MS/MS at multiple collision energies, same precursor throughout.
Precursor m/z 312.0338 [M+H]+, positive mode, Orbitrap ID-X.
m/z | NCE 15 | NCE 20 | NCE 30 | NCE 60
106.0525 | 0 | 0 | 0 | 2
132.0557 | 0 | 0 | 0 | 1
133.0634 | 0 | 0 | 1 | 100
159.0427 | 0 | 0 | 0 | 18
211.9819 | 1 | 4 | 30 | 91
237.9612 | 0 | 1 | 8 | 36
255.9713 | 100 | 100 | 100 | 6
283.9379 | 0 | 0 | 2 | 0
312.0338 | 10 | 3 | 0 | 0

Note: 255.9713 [C8H7BrN3O2+] is the top peak at low CE, replaced by 133.0634 [C7H7N3+] once the energy is high.
{"formula": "C12H14BrN3O2", "smiles": "CC(C)(C)OC(=O)Nc1ccc2ncc(Br)n2c1"}
